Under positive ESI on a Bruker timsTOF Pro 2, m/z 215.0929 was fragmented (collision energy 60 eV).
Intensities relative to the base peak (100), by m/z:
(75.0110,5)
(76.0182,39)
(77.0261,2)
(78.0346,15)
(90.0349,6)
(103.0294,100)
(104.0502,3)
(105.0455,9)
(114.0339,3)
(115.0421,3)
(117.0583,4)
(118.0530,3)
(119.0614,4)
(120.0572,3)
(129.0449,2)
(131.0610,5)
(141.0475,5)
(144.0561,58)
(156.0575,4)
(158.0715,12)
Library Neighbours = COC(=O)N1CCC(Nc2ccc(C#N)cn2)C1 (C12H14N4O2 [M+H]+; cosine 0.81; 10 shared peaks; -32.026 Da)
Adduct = [M+H-CH3OH]+
Formula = C12H14N4O2
Smiles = COC(=O)N1CCC(Nc2ncccc2C#N)C1
